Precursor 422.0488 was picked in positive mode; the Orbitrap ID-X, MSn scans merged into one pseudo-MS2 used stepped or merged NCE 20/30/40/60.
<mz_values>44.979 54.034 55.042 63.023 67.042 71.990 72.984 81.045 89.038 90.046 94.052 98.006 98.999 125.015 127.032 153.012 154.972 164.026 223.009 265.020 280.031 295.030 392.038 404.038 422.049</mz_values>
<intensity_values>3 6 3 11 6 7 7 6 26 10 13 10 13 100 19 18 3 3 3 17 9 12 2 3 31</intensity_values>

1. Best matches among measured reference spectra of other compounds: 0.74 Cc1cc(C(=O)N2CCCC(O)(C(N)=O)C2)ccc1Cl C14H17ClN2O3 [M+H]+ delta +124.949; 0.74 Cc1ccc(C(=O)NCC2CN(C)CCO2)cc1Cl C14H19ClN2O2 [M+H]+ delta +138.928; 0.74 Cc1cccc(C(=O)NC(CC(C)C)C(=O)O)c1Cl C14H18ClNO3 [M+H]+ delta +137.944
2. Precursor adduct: [M+H]+
3. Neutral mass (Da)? 421.0419
4. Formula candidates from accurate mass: C19H17Cl2N3O2S (-0.8 ppm), C16H17ClFNO7S (+4.0 ppm), C17H7F4N5O4 (-4.5 ppm); 135 CHNOPSFCl formulas within 5 ppm
5. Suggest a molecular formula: C19H17Cl2N3O2S
6. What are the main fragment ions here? 295.030 C13H12ClN2O2S+; 265.020 C12H10ClN2OS+; 153.012 C6H5N2OS+; 127.032 C5H7N2S+; 125.015 C7H6Cl+; 94.052 C5H6N2+; 90.046 C7H6+; 89.038 C7H5+
7. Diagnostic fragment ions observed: 125.015 = chlorobenzyl
8. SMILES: O=C(CSc1ncc(CO)n1Cc1ccc(Cl)cc1)Nc1cccc(Cl)c1
